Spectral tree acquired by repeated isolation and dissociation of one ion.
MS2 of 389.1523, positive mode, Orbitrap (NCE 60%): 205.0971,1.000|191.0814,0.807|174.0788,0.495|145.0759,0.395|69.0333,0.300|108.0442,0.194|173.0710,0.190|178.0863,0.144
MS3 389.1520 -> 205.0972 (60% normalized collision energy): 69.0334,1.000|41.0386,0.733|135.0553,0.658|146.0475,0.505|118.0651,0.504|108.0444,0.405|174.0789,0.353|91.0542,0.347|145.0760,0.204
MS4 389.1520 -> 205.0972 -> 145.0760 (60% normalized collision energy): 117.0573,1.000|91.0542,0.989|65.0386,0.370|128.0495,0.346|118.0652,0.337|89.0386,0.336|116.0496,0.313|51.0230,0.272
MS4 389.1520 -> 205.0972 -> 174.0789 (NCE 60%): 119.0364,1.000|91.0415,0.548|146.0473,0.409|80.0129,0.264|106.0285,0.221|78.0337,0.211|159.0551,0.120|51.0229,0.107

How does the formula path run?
C20H25N2O4S+ -(C9H12O2S)-> C11H13N2O2+ -(C2H4O2)-> C9H9N2+
C20H25N2O4S+ -(C9H12O2S)-> C11H13N2O2+ -(CH3O)-> C10H10N2O+
State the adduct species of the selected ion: [M+H]+. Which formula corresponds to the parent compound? C20H24N2O4S. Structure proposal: c1cc(OC)c(N2CCCC2=O)cc1NS(=O)(=O)c1c(C)cc(C)cc1C.
